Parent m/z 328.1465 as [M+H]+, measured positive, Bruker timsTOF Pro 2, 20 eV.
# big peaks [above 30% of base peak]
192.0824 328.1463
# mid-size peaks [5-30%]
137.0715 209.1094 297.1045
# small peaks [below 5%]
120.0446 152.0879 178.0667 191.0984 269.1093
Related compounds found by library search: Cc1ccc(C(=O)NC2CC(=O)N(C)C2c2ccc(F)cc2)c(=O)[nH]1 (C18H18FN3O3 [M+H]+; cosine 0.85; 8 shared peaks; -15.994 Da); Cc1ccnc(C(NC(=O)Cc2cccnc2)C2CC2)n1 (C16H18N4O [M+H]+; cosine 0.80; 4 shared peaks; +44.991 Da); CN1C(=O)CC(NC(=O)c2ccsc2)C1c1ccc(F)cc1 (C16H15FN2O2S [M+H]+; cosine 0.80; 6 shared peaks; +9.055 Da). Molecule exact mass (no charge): 327.1383. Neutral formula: C18H18FN3O2. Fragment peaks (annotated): 297.1045 C17H14FN2O2+; 269.1093 C16H14FN2O+; 209.1094 C11H14FN2O+; 192.0824 C11H11FNO+; 178.0667 C10H9FNO+; 152.0879 C9H11FN+; 137.0715 C7H9N2O+; 120.0446 C7H6NO+. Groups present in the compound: amide, lactam, benzene ring, pyridine, aryl fluoride. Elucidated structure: CN1C(=O)CC(NC(=O)Cc2cccnc2)C1c1ccc(F)cc1.
